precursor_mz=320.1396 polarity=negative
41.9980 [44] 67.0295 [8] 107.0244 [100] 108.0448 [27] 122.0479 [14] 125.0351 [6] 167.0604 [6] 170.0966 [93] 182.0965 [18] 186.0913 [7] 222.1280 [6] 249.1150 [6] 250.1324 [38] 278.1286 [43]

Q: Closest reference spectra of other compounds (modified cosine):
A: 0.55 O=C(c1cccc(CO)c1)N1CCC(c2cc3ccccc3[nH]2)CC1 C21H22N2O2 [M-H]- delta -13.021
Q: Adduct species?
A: [M-H]-
Q: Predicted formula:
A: C19H19N3O2
Q: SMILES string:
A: CCCc1cc(C(=O)NN=Cc2ccc(C)o2)c2ccccc2n1
Q: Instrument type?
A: Orbitrap ID-X
Q: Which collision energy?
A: NCE 45%
